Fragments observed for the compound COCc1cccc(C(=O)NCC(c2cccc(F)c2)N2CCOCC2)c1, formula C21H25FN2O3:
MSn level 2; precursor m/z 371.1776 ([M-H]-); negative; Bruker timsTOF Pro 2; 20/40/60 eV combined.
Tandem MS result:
371.177	78
194.099	22
136.057	100
116.052	3
116.048	8
Collision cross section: 196.4
